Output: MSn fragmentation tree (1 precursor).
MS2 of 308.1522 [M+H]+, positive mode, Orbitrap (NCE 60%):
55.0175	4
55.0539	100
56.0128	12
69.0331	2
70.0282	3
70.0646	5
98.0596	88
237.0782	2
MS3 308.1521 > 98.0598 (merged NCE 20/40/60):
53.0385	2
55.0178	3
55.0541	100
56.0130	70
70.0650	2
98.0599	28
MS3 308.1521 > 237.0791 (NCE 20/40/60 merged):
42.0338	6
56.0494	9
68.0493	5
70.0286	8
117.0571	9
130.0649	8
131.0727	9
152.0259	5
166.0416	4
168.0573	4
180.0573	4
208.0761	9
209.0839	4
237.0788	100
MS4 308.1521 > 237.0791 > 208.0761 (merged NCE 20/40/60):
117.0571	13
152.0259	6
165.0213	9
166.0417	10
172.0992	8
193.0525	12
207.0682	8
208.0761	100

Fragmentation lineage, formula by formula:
C16H23ClN3O+ -(C11H15ClN2)-> C5H8NO+
C16H23ClN3O+ -(C4H9N)-> C12H14ClN2O+ -(CHO)-> C11H13ClN2+
formula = C16H22ClN3O
smiles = Cc1ccc(Cl)cc1N1CCN(C(=O)N2CCCC2)CC1
